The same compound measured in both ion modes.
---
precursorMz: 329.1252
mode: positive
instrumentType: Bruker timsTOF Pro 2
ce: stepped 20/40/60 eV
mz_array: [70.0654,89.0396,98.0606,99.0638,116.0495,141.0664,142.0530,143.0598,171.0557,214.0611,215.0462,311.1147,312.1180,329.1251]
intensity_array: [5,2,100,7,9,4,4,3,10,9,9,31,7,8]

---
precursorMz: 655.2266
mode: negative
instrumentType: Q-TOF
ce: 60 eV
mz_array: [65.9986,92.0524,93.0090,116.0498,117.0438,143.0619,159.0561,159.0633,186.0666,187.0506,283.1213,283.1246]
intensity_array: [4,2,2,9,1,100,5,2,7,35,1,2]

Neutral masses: 328.1179 from 329.1252 as [M+H]+, 328.1169 from 655.2266 as [2M-H]-.
1. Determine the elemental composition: C16H16N4O4
2. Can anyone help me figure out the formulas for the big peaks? from the [2M-H]- precursor, 187.0506 C10H7N2O2-, 186.0666 C10H8N3O-, 159.0561 C9H7N2O-, 143.0619 C9H7N2-
3. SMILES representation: CN1CC(NC(=O)c2cc(C(=O)O)nn2-c2ccccc2)CC1=O
